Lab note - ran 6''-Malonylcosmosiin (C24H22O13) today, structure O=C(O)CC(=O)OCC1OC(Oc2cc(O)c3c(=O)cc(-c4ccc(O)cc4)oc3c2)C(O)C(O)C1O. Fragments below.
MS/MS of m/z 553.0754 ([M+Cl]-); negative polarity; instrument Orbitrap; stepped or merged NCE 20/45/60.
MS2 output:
(268.038 92) / (269.046 999) / (311.057 58) / (553.075 63)
